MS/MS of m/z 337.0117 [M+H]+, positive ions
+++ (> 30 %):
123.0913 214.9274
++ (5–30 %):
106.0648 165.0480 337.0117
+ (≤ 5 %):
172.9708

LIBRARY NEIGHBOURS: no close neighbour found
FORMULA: C13H13BrN4S
FRAGMENTS: 214.9274 C6H4BrN2S+, 172.9708 C5H6BrN2+, 165.0480 C8H9N2S+, 106.0648 C7H8N+
SMILES: SC(=NCCc1ccccn1)Nc1ccc(Br)cn1
INSTRUMENT: Orbitrap ID-X
COLLISION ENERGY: NCE 15
